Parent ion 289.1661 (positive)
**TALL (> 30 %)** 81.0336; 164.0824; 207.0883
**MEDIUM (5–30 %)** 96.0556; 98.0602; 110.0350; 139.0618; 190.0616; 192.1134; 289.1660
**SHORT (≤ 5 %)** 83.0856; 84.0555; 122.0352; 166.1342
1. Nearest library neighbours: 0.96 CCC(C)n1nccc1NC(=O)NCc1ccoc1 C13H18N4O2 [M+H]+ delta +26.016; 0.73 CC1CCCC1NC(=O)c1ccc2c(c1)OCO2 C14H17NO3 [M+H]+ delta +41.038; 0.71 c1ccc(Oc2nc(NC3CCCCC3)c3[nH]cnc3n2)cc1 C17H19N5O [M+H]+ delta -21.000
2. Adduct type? [M+H]+
3. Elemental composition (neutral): C15H20N4O2
4. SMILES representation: O=C(NCc1ccoc1)Nc1ccnn1C1CCCCC1
5. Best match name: 1-(1-cyclohexyl-1H-pyrazol-5-yl)-3-[(furan-3-yl)methyl]urea
6. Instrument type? Bruker timsTOF Pro 2
7. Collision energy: 20 eV
8. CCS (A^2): 166.5
